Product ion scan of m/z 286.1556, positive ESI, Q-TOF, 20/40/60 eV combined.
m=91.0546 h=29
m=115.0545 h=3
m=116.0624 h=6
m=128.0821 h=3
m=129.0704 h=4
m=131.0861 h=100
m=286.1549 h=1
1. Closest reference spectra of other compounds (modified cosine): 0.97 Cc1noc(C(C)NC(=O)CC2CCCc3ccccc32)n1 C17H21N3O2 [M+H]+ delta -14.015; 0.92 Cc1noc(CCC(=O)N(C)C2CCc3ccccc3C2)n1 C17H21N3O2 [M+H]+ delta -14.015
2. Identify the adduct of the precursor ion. [M+H]+
3. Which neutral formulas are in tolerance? C11H22F3N3S (-1.2 ppm), C16H19N3O2 (+2.1 ppm), C8H24ClN7S (-6.7 ppm), C12H25ClFNO3 (-8.3 ppm), C13H23N3O2S (-9.7 ppm); 21 CHNOPSFCl formulas within 10 ppm
4. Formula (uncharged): C16H19N3O2
5. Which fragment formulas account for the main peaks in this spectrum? 131.0861 C10H11+; 116.0624 C9H8+; 91.0546 C7H7+
6. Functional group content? amide, benzene ring
7. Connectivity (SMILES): Cc1noc(C(C)NC(=O)C2CCCc3ccccc32)n1
8. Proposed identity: N-[1-(3-methyl-1,2,4-oxadiazol-5-yl)ethyl]-1,2,3,4-tetrahydronaphthalene-1-carboxamide
